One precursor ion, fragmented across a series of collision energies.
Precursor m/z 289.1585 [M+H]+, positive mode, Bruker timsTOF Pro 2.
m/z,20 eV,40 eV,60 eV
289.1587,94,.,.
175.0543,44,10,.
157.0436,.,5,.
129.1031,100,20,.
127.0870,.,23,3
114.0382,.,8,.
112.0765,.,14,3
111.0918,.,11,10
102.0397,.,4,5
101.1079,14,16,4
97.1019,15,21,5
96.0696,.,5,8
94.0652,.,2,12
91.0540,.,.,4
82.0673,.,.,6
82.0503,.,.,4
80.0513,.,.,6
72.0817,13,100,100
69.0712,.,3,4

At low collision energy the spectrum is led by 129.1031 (C6H13N2O+); at high energy, 72.0817 (C4H10N+) takes over.
Fragments: 175.0543 C6H11N2O2S+; 129.1031 C6H13N2O+; 127.0870 C6H11N2O+; 112.0765 C6H10NO+; 111.0918 C6H11N2+; 101.1079 C5H13N2+; 97.1019 C7H13+; 94.0652 C6H8N+
Formula: C13H24N2O3S
Smiles: CC1(C)CNC(=O)C1NS(=O)(=O)CC1CCCCC1
